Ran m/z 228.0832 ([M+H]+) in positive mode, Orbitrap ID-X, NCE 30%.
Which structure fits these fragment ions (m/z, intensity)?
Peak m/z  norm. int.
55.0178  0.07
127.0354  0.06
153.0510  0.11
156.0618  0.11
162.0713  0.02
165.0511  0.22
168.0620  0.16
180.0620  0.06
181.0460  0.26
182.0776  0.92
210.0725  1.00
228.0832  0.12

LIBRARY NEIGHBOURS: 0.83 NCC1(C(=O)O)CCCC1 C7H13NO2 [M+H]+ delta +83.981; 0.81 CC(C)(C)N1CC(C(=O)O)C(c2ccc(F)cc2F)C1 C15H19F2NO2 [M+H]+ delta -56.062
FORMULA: C11H11F2NO2
PRECURSOR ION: C11H12F2NO2+
FRAGMENTS: 210.0725 C11H10F2NO+; 182.0776 C10H10F2N+; 181.0460 C10H7F2O+
RDBE: 6
GROUPS: carboxylic acid, secondary amine, benzene ring, pyrrolidine, aryl fluoride
SMILES: O=C(O)C1CNCC1c1ccc(F)cc1F
NAME: (3S,4R)-4-(2,4-DIFLUOROPHENYL)PYRROLIDINE-3-CARBOXYLIC ACID
